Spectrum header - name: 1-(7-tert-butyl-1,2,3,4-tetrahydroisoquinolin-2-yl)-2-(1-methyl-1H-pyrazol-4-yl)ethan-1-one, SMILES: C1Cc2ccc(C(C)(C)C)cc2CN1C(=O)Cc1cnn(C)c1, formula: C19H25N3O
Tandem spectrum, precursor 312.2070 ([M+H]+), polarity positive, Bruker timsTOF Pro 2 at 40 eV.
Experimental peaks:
pico 95.0613 intens. 1000 [C5H7N2+]
pico 97.0770 intens. 21 [C5H9N2+]
pico 105.0707 intens. 44 [C8H9+]
pico 117.0707 intens. 57 [C9H9+]
pico 123.0564 intens. 251 [C6H7N2O+]
pico 132.0821 intens. 24 [C9H10N+]
pico 134.0973 intens. 521 [C9H12N+]
pico 161.1335 intens. 158 [C12H17+]
pico 188.1443 intens. 77 [C13H18N+]
pico 190.1597 intens. 248 [C13H20N+]
pico 256.1452 intens. 148 [C15H18N3O+]
pico 296.1760 intens. 46 [C18H22N3O+]
pico 312.2088 intens. 142 [C19H26N3O+]
